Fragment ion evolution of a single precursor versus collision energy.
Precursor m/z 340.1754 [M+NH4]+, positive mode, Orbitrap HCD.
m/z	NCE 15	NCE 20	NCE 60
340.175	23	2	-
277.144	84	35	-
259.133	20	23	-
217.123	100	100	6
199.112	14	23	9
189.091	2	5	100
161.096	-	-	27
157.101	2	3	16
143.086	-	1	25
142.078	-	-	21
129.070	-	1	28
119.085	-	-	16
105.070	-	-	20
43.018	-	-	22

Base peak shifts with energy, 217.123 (C14H17O2+) first, then 189.091 (C12H13O2+) at the top of the ramp.
Q: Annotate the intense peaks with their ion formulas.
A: 277.144 C16H21O4+, 259.133 C16H19O3+, 217.123 C14H17O2+, 199.112 C14H15O+, 189.091 C12H13O2+, 161.096 C11H13O+, 157.101 C12H13+, 143.086 C11H11+
Q: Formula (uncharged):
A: C17H22O6
Q: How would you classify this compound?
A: Terpene lactones
Q: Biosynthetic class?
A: Terpenoids / Sesquiterpenoids / Guaiane sesquiterpenoids
Q: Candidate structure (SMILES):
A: C=C1CCC2C(OC(=O)C2(O)COC(C)=O)C2C(=C)C(O)CC12
Q: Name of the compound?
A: Solstitialin A 13-acetate
